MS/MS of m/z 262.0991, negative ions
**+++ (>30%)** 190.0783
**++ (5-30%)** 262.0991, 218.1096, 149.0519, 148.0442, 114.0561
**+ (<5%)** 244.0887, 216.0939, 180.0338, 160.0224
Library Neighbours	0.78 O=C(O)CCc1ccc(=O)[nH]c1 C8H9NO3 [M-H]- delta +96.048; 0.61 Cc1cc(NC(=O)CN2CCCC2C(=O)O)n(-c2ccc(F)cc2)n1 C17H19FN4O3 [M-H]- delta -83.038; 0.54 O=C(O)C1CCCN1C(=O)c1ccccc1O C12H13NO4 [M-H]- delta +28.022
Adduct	[M-H]-
Formula	C13H14FN3O2
Smiles	O=C(O)C1CCCN1Cc1nc2c(F)cccc2[nH]1
Instrument	Orbitrap ID-X
Collision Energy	NCE 30
